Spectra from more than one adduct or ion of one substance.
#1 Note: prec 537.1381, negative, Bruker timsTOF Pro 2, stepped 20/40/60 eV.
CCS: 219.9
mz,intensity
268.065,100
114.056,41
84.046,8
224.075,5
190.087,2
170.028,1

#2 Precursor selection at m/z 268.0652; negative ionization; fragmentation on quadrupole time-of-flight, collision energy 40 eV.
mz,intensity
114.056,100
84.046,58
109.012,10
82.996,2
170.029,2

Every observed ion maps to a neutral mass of 269.0727 from 537.1381 as [2M-H]-; 269.0725 from 268.0652 as [M-H]-.
{"formula": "C12H15NO4S", "fragments": "from the [2M-H]- precursor, 268.065 C12H14NO4S-, 224.075 C11H14NO2S-, 114.056 C5H8NO2-, 84.046 C4H6NO-", "smiles": "O=C(O)CC(NC(=O)C1CCOC1)c1cccs1"}
